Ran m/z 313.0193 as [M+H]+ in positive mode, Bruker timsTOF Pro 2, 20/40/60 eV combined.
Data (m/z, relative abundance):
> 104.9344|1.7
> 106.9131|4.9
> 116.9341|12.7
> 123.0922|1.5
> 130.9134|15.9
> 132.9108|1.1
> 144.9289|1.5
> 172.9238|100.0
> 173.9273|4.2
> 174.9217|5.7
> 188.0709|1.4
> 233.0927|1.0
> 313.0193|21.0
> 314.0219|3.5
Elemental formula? C12H13BrN2O3. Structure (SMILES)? O=C1NCC2C1CCCN2C(=O)c1ccoc1Br.
